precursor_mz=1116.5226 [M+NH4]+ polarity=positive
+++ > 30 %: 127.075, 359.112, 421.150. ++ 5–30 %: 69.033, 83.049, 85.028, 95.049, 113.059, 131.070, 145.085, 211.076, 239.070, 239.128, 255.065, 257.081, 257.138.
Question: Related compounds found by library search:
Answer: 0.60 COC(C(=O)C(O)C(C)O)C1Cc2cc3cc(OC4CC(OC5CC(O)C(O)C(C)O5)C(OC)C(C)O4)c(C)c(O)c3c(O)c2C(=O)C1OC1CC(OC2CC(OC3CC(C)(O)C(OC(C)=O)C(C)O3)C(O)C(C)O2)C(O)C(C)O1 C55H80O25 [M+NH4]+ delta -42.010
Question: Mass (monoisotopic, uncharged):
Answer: 1098.4883
Question: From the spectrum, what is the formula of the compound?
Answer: C53H78O24
Question: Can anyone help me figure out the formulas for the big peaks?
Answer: 239.128 C13H19O4+; 145.085 C7H13O3+; 127.075 C7H11O2+; 113.059 C6H9O2+; 83.049 C5H7O+
Question: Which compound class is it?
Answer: Carbohydrates and carbohydrate conjugates
Question: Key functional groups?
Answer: ketone; phenol; alcohol; methoxy; glycoside; benzene ring
Question: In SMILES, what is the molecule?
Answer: COC(C(=O)C(O)C(C)O)C1Cc2cc3cc(OC4CC(OC5CC(O)C(O)C(C)O5)C(OC)C(C)O4)c(C)c(O)c3c(O)c2C(=O)C1OC1CC(OC2CC(OC3CC(C)(O)C(O)C(C)O3)C(O)C(C)O2)C(O)C(C)O1
Question: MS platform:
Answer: Orbitrap ID-X, MSn scans merged into one pseudo-MS2
Question: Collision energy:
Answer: merged NCE 15/20/40/60
